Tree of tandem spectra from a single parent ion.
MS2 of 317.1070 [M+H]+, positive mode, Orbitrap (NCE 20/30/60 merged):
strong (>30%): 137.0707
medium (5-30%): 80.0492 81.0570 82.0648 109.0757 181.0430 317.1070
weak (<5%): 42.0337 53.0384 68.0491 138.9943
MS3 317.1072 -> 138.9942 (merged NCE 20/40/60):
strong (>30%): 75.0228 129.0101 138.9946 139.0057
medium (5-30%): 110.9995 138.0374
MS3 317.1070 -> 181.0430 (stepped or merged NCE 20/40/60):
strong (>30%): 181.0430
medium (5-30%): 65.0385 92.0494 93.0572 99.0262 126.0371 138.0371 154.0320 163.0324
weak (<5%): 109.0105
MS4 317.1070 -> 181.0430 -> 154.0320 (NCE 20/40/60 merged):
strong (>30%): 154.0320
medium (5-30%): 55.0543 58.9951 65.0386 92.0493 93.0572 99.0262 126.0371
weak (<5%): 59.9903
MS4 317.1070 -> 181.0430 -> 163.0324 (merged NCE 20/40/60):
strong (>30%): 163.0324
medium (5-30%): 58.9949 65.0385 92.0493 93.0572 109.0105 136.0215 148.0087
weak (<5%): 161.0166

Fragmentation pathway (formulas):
C15H17N4O2S+ -(C7H8N2O)-> C8H9N2OS+ -(CHN)-> C7H8NOS+
C15H17N4O2S+ -(C7H8N2O)-> C8H9N2OS+ -(H2O)-> C8H7N2S+
{"formula": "C15H16N4O2S", "smiles": "Cc1sc2ncn(Cc3cnc(OC)nc3C)c(=O)c2c1C"}
